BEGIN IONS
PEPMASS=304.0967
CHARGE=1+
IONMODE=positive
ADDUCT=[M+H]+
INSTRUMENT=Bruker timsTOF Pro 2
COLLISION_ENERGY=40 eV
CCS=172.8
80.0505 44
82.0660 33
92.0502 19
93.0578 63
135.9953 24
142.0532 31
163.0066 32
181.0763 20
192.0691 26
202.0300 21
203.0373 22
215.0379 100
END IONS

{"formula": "C14H14ClN5O", "name": "2-chloro-4-[(3S,4S)-3-methoxy-4-(1H-1,2,3-triazol-4-yl)pyrrolidin-1-yl]benzonitrile", "smiles": "COC1CN(c2ccc(C#N)c(Cl)c2)CC1c1c[nH]nn1"}
